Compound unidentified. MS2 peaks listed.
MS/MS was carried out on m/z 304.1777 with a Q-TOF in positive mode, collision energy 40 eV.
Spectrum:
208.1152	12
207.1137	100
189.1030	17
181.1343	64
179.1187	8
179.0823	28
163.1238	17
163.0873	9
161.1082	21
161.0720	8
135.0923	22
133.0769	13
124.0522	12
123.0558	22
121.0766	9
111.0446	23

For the [M+H]+ case the neutral comes to 304.1777 - 1.0073 = 303.1704 Da.
There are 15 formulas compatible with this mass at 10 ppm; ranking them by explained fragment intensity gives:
C15H21N5O2 +3.0 ppm, 97%
C10H22ClN9 +5.8 ppm, 57%
C12H22FN5O3 -0.8 ppm, 46%
C13H26N3O3P -2.5 ppm, 46%
Since C15H21N5O2 explains more fragment intensity than any rival, it was chosen (+3.0 ppm, RDBE 8).
What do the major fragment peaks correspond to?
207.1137 C11H15N2O2+, loss of C4H7N3
181.1343 C10H17N2O+, loss of C5H5N3O
179.0823 C9H11N2O2+, loss of C6H11N3
161.1082 C10H13N2+, loss of C5H9N3O2
135.0923 C8H11N2+, loss of C7H11N3O2
123.0558 C6H7N2O+, loss of C9H15N3O
111.0446 C6H7O2+, loss of C9H15N5
Q: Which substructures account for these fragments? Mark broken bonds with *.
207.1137 *C(=O)C1CCCOC1c1nccn1CC
181.1343 *C1CCCOC1c1nccn1CC
179.0823 *C(=O)C1CCCOC1c1nccn1*
123.0558 *OC(*)c1nccn1CC
Our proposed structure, C1COC(c2nccn2CC)C(C(=O)Nc2ccn(C)n2)C1, matches the formula C15H21N5O2.
